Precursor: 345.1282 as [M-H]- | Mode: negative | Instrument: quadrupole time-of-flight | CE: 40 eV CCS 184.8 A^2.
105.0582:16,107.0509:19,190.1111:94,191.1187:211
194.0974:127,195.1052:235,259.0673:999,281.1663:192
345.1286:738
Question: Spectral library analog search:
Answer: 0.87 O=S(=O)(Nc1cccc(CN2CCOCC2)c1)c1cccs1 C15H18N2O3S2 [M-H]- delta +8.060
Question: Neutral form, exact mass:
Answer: 346.1351
Question: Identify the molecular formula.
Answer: C18H22N2O3S
Question: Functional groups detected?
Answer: tertiary amine; aniline nitrogen; sulfonamide; benzene ring; morpholine
Question: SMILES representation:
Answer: Cc1cccc(S(=O)(=O)Nc2cccc(CN3CCOCC3)c2)c1
